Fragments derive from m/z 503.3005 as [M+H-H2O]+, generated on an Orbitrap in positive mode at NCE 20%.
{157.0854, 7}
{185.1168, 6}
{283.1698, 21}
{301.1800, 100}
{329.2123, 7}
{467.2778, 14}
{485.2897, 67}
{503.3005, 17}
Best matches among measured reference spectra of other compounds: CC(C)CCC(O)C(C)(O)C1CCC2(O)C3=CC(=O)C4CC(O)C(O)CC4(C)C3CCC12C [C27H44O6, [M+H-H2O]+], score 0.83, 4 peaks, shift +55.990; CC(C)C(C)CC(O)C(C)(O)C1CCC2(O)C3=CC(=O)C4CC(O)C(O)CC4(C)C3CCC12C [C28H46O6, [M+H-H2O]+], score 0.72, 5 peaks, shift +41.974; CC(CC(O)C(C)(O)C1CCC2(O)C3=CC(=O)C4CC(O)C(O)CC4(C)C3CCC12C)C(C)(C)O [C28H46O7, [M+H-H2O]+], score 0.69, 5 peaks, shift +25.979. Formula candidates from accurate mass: C25H40F4N4O3 (+0.3 ppm), C29H44O8 (+0.3 ppm), C30H46ClFN2S (-3.1 ppm), C19H46Cl2N8O4 (+3.6 ppm), C31H38F2N4O (+4.7 ppm); 84 CHNOPSFCl formulas within 5 ppm. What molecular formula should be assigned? C29H44O8. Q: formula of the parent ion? C29H43O7+. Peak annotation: 485.2897 C29H41O6+, 467.2778 C29H39O5+, 329.2123 C21H29O3+, 301.1800 C19H25O3+, 283.1698 C19H23O2+. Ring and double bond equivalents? 8. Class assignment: Prenol lipids / Triterpenoids. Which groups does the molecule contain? lactone, ketone, alcohol, steroid-type tetracycle. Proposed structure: CC1OC(=O)C(C)C1CC(O)C(C)(O)C1CCC2(O)C3=CC(=O)C4CC(O)C(O)CC4(C)C3CCC12C. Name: Cyasterone. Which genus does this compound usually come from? Ajuga.
